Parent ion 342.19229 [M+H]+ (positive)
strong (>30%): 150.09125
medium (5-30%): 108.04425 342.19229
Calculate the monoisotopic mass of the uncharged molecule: 341.1852
Molecular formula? C18H23N5O2
Which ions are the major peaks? 150.09125 C9H12NO+; 108.04425 C6H6NO+
Top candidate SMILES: CCCOc1ccc(CN2CCN(C(=O)c3cnccn3)CC2)cn1
Identified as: 2-{4-[(6-PROPOXYPYRIDIN-3-YL)METHYL]PIPERAZINE-1-CARBONYL}PYRAZINE
MS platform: Orbitrap ID-X
Energy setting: NCE 15
